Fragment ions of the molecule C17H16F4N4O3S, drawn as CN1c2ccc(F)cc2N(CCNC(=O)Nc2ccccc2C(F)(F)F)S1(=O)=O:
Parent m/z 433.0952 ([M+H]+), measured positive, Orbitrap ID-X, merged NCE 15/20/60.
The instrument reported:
TALL: m/z 162.0525	142.0462
MEDIUM: m/z 246.0710	208.0882	192.0932	165.0823	153.0822	138.0587	137.0508	124.0556
SHORT: m/z 433.0955	272.0504	168.0254	165.0459	145.0759	125.0634
